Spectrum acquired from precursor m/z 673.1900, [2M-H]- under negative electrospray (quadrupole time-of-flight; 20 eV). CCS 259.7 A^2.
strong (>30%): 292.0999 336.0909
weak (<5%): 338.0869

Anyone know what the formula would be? C16H19NO5S
Which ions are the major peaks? 336.0909 C16H18NO5S-, 292.0999 C15H18NO3S-
In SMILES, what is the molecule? Cc1ccccc1C(C)N(C)S(=O)(=O)c1cc(C(=O)O)oc1C
